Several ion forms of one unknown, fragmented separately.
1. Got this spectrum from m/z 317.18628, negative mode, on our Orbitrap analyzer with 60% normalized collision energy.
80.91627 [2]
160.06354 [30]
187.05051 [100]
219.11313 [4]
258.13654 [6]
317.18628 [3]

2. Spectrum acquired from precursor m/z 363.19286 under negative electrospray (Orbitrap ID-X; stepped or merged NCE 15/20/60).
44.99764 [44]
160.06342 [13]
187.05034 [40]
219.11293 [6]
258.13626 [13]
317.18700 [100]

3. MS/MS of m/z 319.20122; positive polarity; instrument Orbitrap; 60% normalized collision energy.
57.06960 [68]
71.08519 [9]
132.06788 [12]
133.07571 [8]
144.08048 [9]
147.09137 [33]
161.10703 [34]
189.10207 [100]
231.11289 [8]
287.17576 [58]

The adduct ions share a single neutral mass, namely 318.1936 from 317.18628 as [M-H]-, 318.1947 from 363.19286 as [M+HCOO]-, 318.1939 from 319.20122 as [M+H]+.
Formula: C18H26N2O3
Fragments: from the [M+H]+ precursor, 287.17576 C17H23N2O2+; 189.10207 C11H13N2O+; 161.10703 C10H13N2+; 147.09137 C9H11N2+; 57.06960 C4H9+
Smiles: COCCN1C(=O)CCc2cc(NC(=O)CC(C)(C)C)ccc21
Name: N-[1-(2-METHOXYETHYL)-2-OXO-1,2,3,4-TETRAHYDROQUINOLIN-6-YL]-3,3-DIMETHYLBUTANAMIDE
